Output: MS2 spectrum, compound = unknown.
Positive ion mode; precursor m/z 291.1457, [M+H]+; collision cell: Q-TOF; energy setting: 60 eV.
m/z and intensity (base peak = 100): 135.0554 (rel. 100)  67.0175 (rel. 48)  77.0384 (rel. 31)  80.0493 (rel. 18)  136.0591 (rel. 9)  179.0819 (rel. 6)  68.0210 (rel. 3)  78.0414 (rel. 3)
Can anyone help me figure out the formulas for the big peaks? 179.0819 C9H11N2O2+; 135.0554 C7H7N2O+; 80.0493 C5H6N+; 67.0175 C4H3O+. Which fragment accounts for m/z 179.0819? C9H11N2O2+. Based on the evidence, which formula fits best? C14H18N4O3. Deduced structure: O=C(NCc1cc(C)on1)c1n[nH]c2c1CC(C)OC2C. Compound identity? rac-(5R,7S)-5,7-dimethyl-N-[(5-methyl-1,2-oxazol-3-yl)methyl]-1H,4H,5H,7H-pyrano[3,4-c]pyrazole-3-carboxamide.
